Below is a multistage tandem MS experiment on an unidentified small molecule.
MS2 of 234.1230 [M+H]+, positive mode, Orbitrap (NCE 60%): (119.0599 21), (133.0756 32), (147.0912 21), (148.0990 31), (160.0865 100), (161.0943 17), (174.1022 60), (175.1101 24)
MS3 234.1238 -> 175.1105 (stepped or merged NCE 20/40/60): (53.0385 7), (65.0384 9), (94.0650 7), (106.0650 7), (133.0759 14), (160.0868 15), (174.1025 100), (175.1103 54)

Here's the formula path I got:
C12H16N3O2+ -(C2H3O2)-> C10H13N3+
Formula: C12H15N3O2
Smiles: Cc1cc2nc(C)c(CCC(=O)O)c(C)n2n1
